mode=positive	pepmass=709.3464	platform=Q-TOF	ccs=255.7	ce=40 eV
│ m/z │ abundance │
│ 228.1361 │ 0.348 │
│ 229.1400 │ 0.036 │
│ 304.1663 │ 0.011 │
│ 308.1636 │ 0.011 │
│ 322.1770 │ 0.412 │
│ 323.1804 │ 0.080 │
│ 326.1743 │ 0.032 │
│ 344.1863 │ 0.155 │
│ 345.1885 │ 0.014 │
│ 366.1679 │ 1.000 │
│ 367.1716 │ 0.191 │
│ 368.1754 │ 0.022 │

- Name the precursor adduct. [2M+Na]+
- Neutral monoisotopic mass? 343.1784
- Formula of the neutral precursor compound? C20H25NO4
- Label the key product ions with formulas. 366.1679 C20H25NNaO4+; 322.1770 C19H25NNaO2+; 228.1361 C13H19NNaO+
- how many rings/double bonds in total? 9
- Which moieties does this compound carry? carboxylic acid, amide, alcohol, benzene ring, piperidine
- Structure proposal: C(c1ccccc1)C1(CO)CCCN(C(=O)C2(C(=O)O)CC=CC2)C1
